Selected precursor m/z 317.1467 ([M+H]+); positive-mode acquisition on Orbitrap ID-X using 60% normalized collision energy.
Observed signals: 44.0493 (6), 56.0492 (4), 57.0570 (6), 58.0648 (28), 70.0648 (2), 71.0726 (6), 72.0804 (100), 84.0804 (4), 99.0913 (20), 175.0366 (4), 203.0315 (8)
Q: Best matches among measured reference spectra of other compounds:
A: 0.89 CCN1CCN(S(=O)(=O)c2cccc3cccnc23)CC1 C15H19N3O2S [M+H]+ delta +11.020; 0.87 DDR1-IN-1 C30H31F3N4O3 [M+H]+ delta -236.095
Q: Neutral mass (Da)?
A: 316.1399
Q: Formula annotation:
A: C15H19F3N2O2
Q: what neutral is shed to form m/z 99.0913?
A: C10H9F3O2
Q: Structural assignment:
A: CCN1CCN(Cc2ccc(C(=O)O)cc2C(F)(F)F)CC1
